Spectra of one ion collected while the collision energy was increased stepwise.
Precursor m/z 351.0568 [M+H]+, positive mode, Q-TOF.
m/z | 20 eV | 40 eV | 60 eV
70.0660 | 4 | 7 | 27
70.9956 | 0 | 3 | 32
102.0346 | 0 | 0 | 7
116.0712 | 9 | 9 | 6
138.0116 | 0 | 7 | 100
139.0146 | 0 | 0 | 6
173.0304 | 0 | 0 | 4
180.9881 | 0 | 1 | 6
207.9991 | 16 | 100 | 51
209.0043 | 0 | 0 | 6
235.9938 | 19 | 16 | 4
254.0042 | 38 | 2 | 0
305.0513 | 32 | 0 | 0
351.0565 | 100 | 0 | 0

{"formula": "C16H15ClN2O3S", "smiles": "O=C(O)C1CCCN1C(=O)Cc1csc(-c2ccccc2Cl)n1"}
